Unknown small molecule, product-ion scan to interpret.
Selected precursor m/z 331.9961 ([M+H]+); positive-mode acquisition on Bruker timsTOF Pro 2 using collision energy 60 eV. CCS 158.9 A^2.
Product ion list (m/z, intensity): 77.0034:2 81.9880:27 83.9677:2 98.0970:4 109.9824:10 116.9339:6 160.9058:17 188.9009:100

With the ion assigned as [M+H]+, the free molecule has mass 331.9961 - 1.0073 = 330.9888.
Allowing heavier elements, C12H14BrNO3S fits at +3.2 ppm (RDBE 6).
Formulas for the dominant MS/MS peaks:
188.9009 C5H2BrOS+, loss of C7H13NO2
160.9058 C4H2BrS+, loss of C8H13NO3
109.9824 C5H2OS+, loss of C7H13BrNO2
98.0970 C6H12N+, loss of C6H3BrO3S
81.9880 C4H2S+, loss of C8H13BrNO3
Result: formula C12H14BrNO3S, SMILES c1csc(C(=O)N2CCCC(C)C2C(=O)O)c1Br
